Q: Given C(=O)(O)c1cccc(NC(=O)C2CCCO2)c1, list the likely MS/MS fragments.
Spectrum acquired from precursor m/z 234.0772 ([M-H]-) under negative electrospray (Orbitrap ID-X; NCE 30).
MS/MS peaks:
strong (>30%): 190.0871 [C11H12NO2-]
medium (5-30%): 114.0557 [C5H8NO2-] 162.0556 [C9H8NO2-] 234.0769 [C12H12NO4-]
weak (<5%): 67.0185 [C4H3O-] 92.0503 [C6H6N-]
